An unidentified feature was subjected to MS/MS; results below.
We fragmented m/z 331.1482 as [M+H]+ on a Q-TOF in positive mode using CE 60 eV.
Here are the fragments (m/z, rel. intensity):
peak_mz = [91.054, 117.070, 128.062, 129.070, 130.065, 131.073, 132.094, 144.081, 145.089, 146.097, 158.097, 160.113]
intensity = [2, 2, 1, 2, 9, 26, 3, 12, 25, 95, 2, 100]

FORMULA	C18H22N2O2S
SMILES	Cc1cc(C)c2c(c1)N(Cc1ccccc1S(N)(=O)=O)CCC2
